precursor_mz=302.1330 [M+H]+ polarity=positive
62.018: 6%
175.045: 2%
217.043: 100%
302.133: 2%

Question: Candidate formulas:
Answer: C11H22F2NO4P (+0.9 ppm), C14H24NO2PS (-2.7 ppm), C16H19N3OS (+2.8 ppm), C15H21ClFNO2 (+4.1 ppm); 15 CHNOPSFCl formulas within 5 ppm
Question: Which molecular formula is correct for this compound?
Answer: C16H19N3OS
Question: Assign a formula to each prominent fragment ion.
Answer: 217.043 C11H9N2OS+
Question: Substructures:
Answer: urea; pyridine; thiophene
Question: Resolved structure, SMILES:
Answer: O=C(NCc1ccnc(-c2ccsc2)c1)NC1CCCC1
Question: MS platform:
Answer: Orbitrap ID-X
Question: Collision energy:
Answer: NCE 45
